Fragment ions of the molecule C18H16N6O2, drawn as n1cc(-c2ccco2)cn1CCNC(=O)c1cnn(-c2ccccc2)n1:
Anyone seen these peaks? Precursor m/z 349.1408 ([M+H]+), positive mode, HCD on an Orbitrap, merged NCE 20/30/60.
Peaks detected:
45.0336: 4
89.0387: 3
116.0497: 3
117.0449: 3 [C7H5N2+]
171.0668: 42 [C9H7N4+]
172.0508: 37 [C9H6N3O+]
190.0614: 9
215.0929: 100 [C11H11N4O+]
349.1410: 11 [C18H17N6O2+]
